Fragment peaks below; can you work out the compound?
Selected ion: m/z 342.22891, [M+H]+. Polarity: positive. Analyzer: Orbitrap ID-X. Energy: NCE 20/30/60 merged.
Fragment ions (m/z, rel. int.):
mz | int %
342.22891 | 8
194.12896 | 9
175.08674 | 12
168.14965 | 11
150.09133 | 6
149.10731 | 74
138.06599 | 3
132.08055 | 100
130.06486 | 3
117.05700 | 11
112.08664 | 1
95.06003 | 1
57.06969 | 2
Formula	C19H27N5O
Smiles	CCc1c(NC(=O)NC2CCCc3cccnc32)cnn1CC(C)C
